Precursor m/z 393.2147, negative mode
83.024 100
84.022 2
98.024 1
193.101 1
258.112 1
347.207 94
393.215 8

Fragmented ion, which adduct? [M+HCOO]-
Neutral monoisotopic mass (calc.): 348.2161
Anyone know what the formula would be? C18H28N4O3
Losses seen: CH2O2 (formic acid from the adduct) to 347.207
What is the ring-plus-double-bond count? 7
Resolved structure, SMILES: Cc1nc(CNC(=O)C2CCC(NC(=O)CC3CCCC3)CC2)no1
Instrument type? Bruker timsTOF Pro 2
Which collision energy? 20/40/60 eV combined
CCS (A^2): 210.4
